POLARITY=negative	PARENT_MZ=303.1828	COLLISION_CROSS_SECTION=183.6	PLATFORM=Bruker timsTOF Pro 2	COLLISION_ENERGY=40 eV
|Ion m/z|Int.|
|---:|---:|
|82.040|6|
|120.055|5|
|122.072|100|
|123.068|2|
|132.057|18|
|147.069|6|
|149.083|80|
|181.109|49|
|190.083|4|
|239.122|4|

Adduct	[M-H]-
Formula	C16H24N4O2
Smiles	COC1CC(c2nc(C)n[nH]2)N(C(=O)C(C)=C2CCCC2)C1
